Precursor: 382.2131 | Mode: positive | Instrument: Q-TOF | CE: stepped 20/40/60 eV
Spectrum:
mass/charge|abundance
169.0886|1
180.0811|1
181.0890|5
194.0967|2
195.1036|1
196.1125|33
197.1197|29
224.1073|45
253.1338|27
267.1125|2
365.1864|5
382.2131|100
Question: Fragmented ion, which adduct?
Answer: [M+H]+
Question: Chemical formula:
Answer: C22H27N3O3
Question: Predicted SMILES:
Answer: C(=O)(NCC1(C(N)=O)CCOCC1)c1c2c(nc3ccc(C)cc13)CCCC2
